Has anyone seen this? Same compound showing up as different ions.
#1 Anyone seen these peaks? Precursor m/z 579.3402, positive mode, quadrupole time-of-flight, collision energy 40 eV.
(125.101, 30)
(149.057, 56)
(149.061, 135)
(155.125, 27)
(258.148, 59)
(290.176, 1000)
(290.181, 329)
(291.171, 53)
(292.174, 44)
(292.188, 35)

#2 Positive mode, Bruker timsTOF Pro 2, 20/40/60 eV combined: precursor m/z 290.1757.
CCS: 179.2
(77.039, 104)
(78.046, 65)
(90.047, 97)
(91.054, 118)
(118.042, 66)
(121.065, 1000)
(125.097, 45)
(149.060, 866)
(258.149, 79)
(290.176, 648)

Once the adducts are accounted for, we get 289.1665 from 579.3402 as [2M+H]+; 289.1684 from 290.1757 as [M+H]+.
Predicted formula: C17H23NO3
Write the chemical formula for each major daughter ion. from the [2M+H]+ precursor, 290.176 C17H24NO3+; 258.148 C16H20NO2+; 149.061 C9H9O2+
Structure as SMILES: C(=O)(OC)c1ccc(CNC(=O)CC2CCCCC2)cc1
